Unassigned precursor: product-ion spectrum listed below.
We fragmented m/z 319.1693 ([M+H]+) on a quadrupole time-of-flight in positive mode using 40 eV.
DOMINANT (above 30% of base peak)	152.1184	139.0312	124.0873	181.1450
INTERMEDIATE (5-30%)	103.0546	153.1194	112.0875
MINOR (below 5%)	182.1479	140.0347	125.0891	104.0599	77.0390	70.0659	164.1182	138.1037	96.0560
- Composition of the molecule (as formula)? C17H23ClN4
- Identify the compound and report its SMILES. c1ccc(Cl)cc1C(C)N1CCCC(c2nncn2CC)C1
